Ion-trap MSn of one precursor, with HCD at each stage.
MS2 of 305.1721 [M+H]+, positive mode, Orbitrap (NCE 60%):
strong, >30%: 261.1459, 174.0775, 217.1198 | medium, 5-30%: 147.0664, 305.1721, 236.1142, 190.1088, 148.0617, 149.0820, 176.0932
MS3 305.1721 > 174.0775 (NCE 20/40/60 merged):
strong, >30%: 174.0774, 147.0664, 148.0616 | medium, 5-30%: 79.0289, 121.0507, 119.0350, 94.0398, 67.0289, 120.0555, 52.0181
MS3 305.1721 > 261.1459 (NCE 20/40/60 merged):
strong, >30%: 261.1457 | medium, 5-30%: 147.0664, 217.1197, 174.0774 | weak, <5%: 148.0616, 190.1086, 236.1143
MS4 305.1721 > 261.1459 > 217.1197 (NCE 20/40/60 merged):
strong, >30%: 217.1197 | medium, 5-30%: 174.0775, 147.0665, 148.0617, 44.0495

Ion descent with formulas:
C14H21N6O2+ -(C6H13NO2)-> C8H8N5+
C14H21N6O2+ -(C2H4O)-> C12H17N6O+ -(C2H4O)-> C10H13N6+
- What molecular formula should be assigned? C14H20N6O2
- Proposed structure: Cn1ncc2c(N3CCOCC3)nc(N3CCOCC3)nc21
